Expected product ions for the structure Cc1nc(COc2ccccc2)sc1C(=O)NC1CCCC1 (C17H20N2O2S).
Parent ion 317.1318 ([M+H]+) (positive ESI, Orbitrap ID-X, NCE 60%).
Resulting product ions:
>30%:
112.021 [C5H6NS+] 84.080 [C5H10N+] 139.008 [C6H5NOS+] 156.035 [C6H8N2OS+]
5-30%:
72.002 127.032 [C5H7N2S+] 155.027 [C6H7N2OS+] 113.029 [C5H7NS+] 111.013 [C5H5NS+] 69.070 [C5H9+] 68.049 [C4H6N+]
